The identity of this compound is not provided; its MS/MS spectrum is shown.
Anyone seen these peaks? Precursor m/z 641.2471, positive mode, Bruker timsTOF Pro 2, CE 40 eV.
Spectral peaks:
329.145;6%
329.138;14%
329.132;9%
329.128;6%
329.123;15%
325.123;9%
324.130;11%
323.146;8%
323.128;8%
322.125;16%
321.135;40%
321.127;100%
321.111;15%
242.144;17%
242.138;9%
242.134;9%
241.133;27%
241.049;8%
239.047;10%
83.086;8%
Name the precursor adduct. [2M+H]+
Uncharged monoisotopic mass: 320.1195
Precursor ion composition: C32H41N4O6S2+
Calculated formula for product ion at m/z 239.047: C10H11N2O3S+
Which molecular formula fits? C16H20N2O3S
What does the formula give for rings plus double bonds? 8
SMILES: CS(=O)(=O)N1CCc2c(NC(=O)CC3C=CCC3)cccc21
